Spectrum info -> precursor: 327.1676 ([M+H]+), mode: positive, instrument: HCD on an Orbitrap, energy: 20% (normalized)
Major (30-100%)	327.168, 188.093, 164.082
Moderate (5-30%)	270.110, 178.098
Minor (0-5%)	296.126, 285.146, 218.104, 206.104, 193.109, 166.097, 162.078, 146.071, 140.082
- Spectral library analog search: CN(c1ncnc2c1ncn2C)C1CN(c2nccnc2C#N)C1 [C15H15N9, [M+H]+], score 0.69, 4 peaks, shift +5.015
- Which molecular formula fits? C15H18N8O
- Structural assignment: c1(N(C)C2CN(c3ccc4nnc(C)n4n3)C2)nccn(C)c1=O
